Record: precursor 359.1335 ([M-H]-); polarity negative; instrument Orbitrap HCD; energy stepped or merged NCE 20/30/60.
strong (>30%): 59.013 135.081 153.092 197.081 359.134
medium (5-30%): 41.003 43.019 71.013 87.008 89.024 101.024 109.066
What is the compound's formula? C16H24O9. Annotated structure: CC1CCC2C(C(=O)O)=COC(OC3OC(CO)C(O)C(O)C3O)C12. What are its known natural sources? Argylia radiata, Nepeta cataria and 6 more.
